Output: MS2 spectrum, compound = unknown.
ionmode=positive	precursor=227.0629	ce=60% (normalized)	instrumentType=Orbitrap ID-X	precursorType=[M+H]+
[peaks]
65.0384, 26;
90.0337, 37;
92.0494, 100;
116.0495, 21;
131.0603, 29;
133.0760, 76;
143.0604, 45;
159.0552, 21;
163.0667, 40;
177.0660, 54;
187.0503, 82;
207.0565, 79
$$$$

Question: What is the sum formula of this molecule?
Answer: C10H8F2N2O2
Question: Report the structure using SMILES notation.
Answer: Cn1c(C(F)F)nc2cc(C(=O)O)ccc21
